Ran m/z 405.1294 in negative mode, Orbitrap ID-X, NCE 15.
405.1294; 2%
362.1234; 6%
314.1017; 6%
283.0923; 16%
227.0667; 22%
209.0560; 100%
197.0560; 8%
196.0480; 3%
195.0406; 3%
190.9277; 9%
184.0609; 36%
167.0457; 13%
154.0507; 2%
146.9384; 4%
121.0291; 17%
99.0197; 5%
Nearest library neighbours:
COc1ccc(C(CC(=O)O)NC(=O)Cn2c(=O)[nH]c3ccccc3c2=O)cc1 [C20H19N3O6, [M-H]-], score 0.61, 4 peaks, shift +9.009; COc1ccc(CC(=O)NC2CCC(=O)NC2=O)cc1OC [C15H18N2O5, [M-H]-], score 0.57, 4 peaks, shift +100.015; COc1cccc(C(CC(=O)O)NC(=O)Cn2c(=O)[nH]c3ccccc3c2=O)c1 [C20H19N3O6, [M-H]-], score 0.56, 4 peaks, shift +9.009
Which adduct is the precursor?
[M-H]-
Identify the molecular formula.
C19H22N2O8
What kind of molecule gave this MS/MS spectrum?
Benzene and substituted derivatives / Benzoic acids and derivatives
Which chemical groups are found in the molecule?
ester, lactam, alcohol, benzene ring, piperazine
Any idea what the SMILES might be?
C1COC2(C(O)C(C)(O)COC(=O)c3ccccc3)NC(=O)C(O)(NC2=O)C1=C
Library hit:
Bicyclomycin benzoate
